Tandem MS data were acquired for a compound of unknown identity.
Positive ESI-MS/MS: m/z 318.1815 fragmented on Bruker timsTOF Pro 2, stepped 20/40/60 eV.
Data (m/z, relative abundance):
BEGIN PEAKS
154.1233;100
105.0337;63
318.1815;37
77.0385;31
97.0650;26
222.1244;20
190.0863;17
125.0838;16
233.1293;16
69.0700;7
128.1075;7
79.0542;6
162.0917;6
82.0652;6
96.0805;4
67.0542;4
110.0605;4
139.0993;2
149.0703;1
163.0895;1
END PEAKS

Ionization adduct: [M+H]+. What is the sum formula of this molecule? C17H23N3O3. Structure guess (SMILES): CC(c1nnc(-c2ccccc2)o1)N(C)CC1(O)CCOCC1. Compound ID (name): 4-({methyl[1-(5-phenyl-1,3,4-oxadiazol-2-yl)ethyl]amino}methyl)oxan-4-ol.
